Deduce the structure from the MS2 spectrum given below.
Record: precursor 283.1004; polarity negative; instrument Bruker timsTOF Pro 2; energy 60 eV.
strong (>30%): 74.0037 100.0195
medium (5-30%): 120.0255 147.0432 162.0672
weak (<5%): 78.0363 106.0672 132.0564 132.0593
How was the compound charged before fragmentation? [M-H]-
Which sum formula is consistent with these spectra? C15H13FN4O
Deduced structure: Cc1c(C2CC2)n[nH]c1NC(=O)c1ccc(F)c(C#N)c1
